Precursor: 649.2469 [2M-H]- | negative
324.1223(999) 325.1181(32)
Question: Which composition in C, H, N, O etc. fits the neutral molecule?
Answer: C14H19N3O6
Question: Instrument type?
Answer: Bruker timsTOF Pro 2
Question: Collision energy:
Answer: 20 eV
Question: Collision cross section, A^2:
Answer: 235.4
